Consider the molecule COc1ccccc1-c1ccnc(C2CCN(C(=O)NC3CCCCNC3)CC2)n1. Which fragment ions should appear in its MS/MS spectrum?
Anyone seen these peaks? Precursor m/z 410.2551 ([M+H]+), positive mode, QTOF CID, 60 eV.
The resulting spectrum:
ABUNDANT: 98.097 237.102 238.111 253.134 268.146
LESS ABUNDANT: 94.065 97.078 105.071 134.061 141.102 187.087 210.116 211.086 212.092 213.104 221.110 223.086 225.101 227.119 270.162
